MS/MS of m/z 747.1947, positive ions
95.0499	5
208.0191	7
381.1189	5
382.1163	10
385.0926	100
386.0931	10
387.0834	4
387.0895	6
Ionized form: [2M+Na]+. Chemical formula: C18H19ClN2O4. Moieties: carboxylic acid; amide; benzene ring; pyridine; aryl chloride. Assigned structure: c1(Cl)ccc(C(=O)NCC(C(=O)O)C2CCOCC2)c2ncccc12. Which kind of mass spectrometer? Bruker timsTOF Pro 2. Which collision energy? 60 eV. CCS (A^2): 264.6.
